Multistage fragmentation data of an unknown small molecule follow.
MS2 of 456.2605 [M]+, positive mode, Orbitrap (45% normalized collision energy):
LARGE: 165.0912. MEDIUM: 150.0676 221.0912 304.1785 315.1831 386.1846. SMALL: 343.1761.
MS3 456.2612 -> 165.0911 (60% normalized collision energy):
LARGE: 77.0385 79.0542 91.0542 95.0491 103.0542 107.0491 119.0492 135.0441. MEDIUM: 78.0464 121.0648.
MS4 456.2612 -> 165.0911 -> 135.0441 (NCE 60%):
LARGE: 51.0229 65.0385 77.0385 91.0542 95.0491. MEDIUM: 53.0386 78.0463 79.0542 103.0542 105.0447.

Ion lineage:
C24H34N5O4+ -(C14H21N5O2)-> C10H13O2+ -(C2H6)-> C8H7O2+
Question: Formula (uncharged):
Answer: C24H34N5O4+
Question: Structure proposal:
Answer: COc1ccc(CC[N+]2=C3N=C4C(C(=O)N(CCC(C)C)C(=O)N4C)N3CCC2)cc1OC
